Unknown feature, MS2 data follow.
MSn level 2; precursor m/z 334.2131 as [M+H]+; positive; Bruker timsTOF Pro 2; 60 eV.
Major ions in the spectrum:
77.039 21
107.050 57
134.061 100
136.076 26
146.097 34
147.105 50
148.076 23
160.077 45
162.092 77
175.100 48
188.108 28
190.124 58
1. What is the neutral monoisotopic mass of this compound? 333.2052
2. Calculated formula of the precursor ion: C18H28N3O3+
3. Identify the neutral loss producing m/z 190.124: C6H12N2O2
4. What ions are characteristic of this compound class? 77.039 = phenyl
5. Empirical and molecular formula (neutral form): C18H27N3O3
6. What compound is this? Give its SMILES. c1(N2CCCC(NC(=O)N3CCOCC3C)C2)cccc(OC)c1
7. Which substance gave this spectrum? (3R)-N-[1-(3-methoxyphenyl)piperidin-3-yl]-3-methylmorpholine-4-carboxamide
